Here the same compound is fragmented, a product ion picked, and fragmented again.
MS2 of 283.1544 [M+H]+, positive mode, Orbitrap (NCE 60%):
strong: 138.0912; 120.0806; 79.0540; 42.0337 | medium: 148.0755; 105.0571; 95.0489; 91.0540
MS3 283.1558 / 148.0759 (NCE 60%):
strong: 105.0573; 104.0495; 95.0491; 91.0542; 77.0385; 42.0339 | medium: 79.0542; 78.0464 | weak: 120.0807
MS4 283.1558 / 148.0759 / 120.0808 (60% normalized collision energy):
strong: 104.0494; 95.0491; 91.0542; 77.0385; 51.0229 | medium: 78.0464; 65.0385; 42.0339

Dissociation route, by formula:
C16H19N4O+, minus C7H9N3 gives C9H10NO+, minus CO gives C8H10N+
{"formula": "C16H18N4O", "smiles": "c1cnc(C2CC2)c(NC(=O)c2cccc(N(C)C)c2)n1"}
